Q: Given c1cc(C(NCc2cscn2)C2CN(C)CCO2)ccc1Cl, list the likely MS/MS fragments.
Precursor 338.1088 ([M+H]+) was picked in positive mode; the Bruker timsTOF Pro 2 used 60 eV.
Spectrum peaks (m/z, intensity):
strong (>30%): 125.0154 [C7H6Cl+] 99.0680 [C5H9NO+] 98.0604 [C5H8NO+] 98.0063 [C4H4NS+]
medium (5-30%): 137.0154 [C8H6Cl+] 116.0614 [C9H8+] 103.0550 [C8H7+] 102.0463 [C8H6+] 101.0393 [C8H5+] 89.0385 [C7H5+] 84.0448 [C4H6NO+] 82.0650 [C5H8N+] 71.0732 [C4H9N+] 70.9951 70.0651 [C4H8N+]
CCS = 177.7
